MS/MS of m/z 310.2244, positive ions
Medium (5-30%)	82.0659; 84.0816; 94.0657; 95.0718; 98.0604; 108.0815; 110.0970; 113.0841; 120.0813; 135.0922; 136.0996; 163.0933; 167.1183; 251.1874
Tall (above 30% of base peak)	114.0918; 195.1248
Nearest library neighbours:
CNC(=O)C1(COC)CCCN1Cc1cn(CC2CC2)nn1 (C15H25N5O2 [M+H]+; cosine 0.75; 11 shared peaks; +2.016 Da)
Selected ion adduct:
[M+H]+
Theoretical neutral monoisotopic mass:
309.2165
Best-fit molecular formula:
C15H27N5O2
Equivalents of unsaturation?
5
Report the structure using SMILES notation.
CNC(=O)C1(COC)CCCN1Cc1cn(C(C)(C)C)nn1
Which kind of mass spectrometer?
Bruker timsTOF Pro 2
Energy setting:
40 eV
Collision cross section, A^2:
177.5
